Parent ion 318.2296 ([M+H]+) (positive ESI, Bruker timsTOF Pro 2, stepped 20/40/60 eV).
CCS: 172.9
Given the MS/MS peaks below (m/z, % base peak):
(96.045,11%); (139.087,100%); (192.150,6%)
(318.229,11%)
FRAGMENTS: 192.150 C11H18N3+, 139.087 C7H11N2O+, 96.045 C5H6NO+
FORMULA: C17H27N5O
GROUPS: tertiary amine; piperidine; pyrazole
SMILES: Cc1cc(CN(C)CC2CCCN(C)C2c2ccnn2C)no1
